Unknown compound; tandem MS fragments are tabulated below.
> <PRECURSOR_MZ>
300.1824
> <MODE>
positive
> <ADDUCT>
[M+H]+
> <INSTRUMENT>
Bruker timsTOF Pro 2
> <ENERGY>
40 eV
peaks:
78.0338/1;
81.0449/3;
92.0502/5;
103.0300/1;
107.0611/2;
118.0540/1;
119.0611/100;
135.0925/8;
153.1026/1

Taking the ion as [M+H]+, the neutral mass is 300.1824 - 1.0073 = 299.1751 Da.
How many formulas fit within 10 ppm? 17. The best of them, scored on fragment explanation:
C16H21N5O +1.7 ppm, 100%
C13H22FN5O2 -2.1 ppm, 99%
C14H26N3O2P -3.8 ppm, 99%
C15H26ClN3O -4.4 ppm, 16%
C13H25N5OS -9.6 ppm, 99%
Note: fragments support C16H21N5O best. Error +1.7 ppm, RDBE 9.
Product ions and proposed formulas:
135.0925 C8H11N2+, loss of C8H11N3O
119.0611 C7H7N2+, loss of C9H15N3O
92.0502 C6H6N+, loss of C10H16N4O
81.0449 C4H5N2+, loss of C12H17N3O
Fragments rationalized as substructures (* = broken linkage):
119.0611 *Cc1cc(C#N)n(C)c1
92.0502 *Cc1cc(*)n(C)c1
81.0449 *C(*)c1ccn[nH]1
Record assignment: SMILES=N(Cc1cc(C#N)n(C)c1)CC1CCCOC1c1ccn[nH]1; formula=C16H21N5O
